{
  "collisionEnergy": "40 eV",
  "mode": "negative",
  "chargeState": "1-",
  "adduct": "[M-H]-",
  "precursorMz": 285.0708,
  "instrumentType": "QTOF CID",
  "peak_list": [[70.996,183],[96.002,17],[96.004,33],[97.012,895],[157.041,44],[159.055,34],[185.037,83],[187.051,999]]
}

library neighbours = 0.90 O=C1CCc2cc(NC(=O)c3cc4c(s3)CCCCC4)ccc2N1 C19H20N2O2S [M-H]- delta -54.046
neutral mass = 286.0776
candidate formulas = C15H14N2O2S (+1.7 ppm), C7H18N4O4S2 (+3.9 ppm), C10H15ClN6S (+4.7 ppm), C12H13ClF2N4 (-5.6 ppm), C9H16F2N2O4S (-6.3 ppm); 43 CHNOPSFCl formulas within 10 ppm
formula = C15H14N2O2S
precursor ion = C15H13N2O2S-
rdbe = 10
smiles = Cc1ccsc1C(=O)Nc1ccc2c(c1)CCC(=O)N2
